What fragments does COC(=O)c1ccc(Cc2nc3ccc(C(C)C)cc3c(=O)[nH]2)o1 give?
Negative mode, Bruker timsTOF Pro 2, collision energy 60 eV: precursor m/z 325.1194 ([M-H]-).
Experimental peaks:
Dominant (30-100%): 221.0722,237.1006
Intermediate (5-30%): 222.0837 [C14H10N2O-],249.0679
Minor (0-5%): 187.0910 [C11H11N2O-],200.0932
